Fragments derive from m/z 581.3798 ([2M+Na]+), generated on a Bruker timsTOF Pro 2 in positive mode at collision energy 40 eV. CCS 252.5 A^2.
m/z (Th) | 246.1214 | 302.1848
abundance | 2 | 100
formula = C15H25N3O2
fragments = 302.1848 C15H25N3NaO2+
groups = amide; pyrazole
smiles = Cc1c(C(=O)NC2COCC2(C)C)cnn1C(C)(C)C
